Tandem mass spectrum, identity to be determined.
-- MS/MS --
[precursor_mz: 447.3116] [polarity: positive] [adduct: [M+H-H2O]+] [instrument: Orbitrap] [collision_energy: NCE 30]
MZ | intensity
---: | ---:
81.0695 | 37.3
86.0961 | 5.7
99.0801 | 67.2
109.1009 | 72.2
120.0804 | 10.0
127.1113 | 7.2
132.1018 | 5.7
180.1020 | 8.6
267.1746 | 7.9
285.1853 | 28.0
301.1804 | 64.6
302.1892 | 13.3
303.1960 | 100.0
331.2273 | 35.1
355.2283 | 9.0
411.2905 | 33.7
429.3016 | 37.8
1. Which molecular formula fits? C27H44O6
2. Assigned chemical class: Bile acids, alcohols and derivatives
3. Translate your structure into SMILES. CC(C(O)CCC(C)(C)O)C1CCC2(O)C3=CC(=O)C4CC(O)C(O)CC4(C)C3CCC12C
